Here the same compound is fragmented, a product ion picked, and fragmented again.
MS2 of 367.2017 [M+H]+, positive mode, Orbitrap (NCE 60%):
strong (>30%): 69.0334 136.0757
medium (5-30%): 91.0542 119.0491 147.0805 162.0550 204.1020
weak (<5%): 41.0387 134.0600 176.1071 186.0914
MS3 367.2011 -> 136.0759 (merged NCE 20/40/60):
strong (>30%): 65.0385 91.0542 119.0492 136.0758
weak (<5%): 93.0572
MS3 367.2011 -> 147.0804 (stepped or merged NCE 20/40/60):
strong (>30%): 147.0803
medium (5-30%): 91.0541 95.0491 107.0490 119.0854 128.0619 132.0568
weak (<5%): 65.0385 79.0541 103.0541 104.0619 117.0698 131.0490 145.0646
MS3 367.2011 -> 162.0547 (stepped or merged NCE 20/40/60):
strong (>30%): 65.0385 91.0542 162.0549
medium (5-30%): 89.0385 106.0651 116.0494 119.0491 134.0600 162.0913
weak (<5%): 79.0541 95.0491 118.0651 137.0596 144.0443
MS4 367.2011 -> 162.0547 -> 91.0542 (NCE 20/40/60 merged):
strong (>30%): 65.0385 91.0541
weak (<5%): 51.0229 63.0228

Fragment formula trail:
C22H27N2O3+ -(C14H17NO2)-> C8H10NO+
C22H27N2O3+ -(C12H16N2O2)-> C10H11O+
C22H27N2O3+ -(C13H19NO)-> C9H8NO2+ -(C2HNO2)-> C7H7+
1. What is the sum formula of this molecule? C22H26N2O3
2. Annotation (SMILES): CCC1Oc2cc(C(C)NCCc3ccc4c(c3)CCO4)ccc2NC1=O
